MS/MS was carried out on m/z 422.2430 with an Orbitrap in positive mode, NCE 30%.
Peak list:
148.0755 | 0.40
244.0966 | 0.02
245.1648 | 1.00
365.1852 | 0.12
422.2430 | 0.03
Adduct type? [M+H]+
Top-ranked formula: C25H31N3O3
Fragment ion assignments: 365.1852 C22H25N2O3+, 245.1648 C15H21N2O+, 148.0755 C9H10NO+
Tentative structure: CN(C)c1ccc(C(=O)N2CCCC(COc3ccc(C(=O)NC4CC4)cc3)C2)cc1
Which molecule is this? N-CYCLOPROPYL-4-({1-[4-(DIMETHYLAMINO)BENZOYL]PIPERIDIN-3-YL}METHOXY)BENZAMIDE
